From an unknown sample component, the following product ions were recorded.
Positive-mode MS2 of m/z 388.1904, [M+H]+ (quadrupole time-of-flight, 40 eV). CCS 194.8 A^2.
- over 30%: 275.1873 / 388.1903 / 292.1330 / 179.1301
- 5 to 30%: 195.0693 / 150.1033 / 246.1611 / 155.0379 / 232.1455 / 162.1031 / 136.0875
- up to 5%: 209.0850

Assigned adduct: [M+H]+. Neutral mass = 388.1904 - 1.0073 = 387.1831 Da.
Elemental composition C20H26ClN5O (+1.4 ppm, RDBE 10), picked from 77 formulas within 10 ppm.
Which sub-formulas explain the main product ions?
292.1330 C14H19ClN5+, loss of C6H8O
275.1873 C15H23N4O+, loss of C5H4ClN
195.0693 C10H12ClN2+, loss of C10H15N3O
155.0379 C7H8ClN2+, loss of C13H19N3O
150.1033 C8H12N3+, loss of C12H15ClN2O
The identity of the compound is c1(C2CCCN(Cc3ncccc3Cl)C2)n[nH]cc1NC(=O)C1CCCC1, formula C20H26ClN5O.
Spatial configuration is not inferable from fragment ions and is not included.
